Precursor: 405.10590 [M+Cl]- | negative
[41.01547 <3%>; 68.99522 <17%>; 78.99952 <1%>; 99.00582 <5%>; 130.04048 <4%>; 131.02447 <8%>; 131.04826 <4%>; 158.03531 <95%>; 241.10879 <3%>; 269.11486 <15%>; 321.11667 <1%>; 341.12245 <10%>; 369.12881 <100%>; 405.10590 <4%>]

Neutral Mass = 370.1365
Candidate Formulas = C15H17F3N6O2 (0.0 ppm), C16H21F2N4O2P (-1.4 ppm), C16H25ClF2O5 (+1.7 ppm), C11H19N10O3P (-3.8 ppm); 51 CHNOPSFCl formulas within 5 ppm
Formula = C15H17F3N6O2
Smiles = O=C(Nc1ccc(-n2cnnn2)cc1)N1CCCC(OCC(F)(F)F)C1
Instrument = Orbitrap ID-X
Collision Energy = stepped or merged NCE 15/20/60
